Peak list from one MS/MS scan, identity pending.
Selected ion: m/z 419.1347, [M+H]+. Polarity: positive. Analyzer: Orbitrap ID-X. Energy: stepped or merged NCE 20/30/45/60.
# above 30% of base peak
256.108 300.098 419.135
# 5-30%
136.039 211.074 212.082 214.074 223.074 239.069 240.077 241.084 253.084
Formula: C22H18N4O5
Smiles: COc1ccc(-c2ccnc3cc(C(=O)Nc4ccc5c(c4)OCO5)nn23)cc1OC
Name: N-(2H-1,3-BENZODIOXOL-5-YL)-7-(3,4-DIMETHOXYPHENYL)PYRAZOLO[1,5-A]PYRIMIDINE-2-CARBOXAMIDE
